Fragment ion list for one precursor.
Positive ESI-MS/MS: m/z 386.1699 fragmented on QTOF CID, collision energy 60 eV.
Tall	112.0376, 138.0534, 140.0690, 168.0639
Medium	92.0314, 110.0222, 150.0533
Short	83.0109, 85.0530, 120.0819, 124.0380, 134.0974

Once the [M+H]+ adduct is accounted for, M = 386.1699 - 1.0073 = 385.1626 Da.
86 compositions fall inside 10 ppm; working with C18H22F3N3O3 (+3.4 ppm; RDBE 8).
Fragment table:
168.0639 C6H9F3NO+, loss of C12H14N2O2
150.0533 C6H7F3N+, loss of C12H16N2O3
140.0690 C5H9F3N+, loss of C13H14N2O3
138.0534 C5H7F3N+, loss of C13H16N2O3
112.0376 C3H5F3N+, loss of C15H18N2O3
110.0222 C3H3F3N+, loss of C15H20N2O3
92.0314 C3H4F2N+, loss of C15H19FN2O3
Substructure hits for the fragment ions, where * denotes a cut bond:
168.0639 *C1COCCN1CC(F)(F)F
112.0376 *CN(*)CC(F)(F)F
110.0222 *CN(*)CC(F)(F)F
Structure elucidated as Cc1ccc(N2CCN(C(=O)C3COCCN3CC(F)(F)F)CC2=O)cc1; its formula is C18H22F3N3O3.
